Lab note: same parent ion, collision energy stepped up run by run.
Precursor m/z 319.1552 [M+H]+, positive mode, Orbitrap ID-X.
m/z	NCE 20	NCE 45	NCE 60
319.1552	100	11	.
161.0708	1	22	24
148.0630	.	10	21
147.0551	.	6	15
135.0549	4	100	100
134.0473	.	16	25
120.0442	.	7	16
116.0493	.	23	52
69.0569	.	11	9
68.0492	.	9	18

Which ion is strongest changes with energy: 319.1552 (C19H19N4O+) at the low end, 135.0549 (C7H7N2O+) at the high end.
Product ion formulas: 161.0708 C9H9N2O+, 148.0630 C8H8N2O+, 147.0551 C8H7N2O+, 135.0549 C7H7N2O+, 134.0473 C7H6N2O+, 120.0442 C7H6NO+, 116.0493 C8H6N+, 69.0569 C4H7N+
Proposed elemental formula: C19H18N4O
Proposed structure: N#Cc1cccc(CN2CCN(c3nc4ccccc4o3)CC2)c1
